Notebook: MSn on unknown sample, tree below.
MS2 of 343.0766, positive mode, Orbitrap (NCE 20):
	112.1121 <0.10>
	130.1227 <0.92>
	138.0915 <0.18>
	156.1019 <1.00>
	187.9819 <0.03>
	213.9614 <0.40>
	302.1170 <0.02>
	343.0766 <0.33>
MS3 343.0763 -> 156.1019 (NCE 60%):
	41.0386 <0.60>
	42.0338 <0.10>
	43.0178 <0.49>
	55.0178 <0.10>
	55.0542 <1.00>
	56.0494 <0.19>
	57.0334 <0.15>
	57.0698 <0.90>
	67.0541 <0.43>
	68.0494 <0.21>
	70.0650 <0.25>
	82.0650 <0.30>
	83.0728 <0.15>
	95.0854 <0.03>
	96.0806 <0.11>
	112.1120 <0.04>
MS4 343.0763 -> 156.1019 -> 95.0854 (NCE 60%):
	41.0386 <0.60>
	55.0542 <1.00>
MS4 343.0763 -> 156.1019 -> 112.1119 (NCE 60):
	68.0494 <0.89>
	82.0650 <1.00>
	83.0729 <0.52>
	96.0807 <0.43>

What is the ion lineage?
C13H20BrN4O2+ -(C5H6BrN3)-> C8H14NO2+ -(CH3NO2)-> C7H11+
C13H20BrN4O2+ -(C5H6BrN3)-> C8H14NO2+ -(CO2)-> C7H14N+
1. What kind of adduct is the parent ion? [M+H]+
2. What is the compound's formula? C13H19BrN4O2
3. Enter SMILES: CC1(C)CN(C(=O)NCc2ncc(Br)cn2)CCC1O
